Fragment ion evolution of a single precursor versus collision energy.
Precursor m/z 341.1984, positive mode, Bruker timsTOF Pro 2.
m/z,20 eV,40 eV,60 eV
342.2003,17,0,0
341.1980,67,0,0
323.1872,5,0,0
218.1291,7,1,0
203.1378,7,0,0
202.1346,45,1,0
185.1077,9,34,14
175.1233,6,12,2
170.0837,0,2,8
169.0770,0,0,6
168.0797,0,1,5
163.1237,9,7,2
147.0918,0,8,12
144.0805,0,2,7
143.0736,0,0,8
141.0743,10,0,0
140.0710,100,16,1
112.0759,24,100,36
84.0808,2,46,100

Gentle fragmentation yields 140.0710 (C7H10NO2+) as the main ion, while stronger fragmentation makes 84.0808 (C5H10N+) the main ion.
1. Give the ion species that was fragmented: [M+H]+
2. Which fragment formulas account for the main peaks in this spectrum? 202.1346 C12H16N3+, 185.1077 C12H13N2+, 175.1233 C11H15N2+, 147.0918 C9H11N2+, 140.0710 C7H10NO2+, 112.0759 C6H10NO+, 84.0808 C5H10N+
3. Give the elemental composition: C19H24N4O2
4. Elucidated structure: Cc1cc(C)n(-c2ccccc2CNC(=O)CN2CCCCC2=O)n1
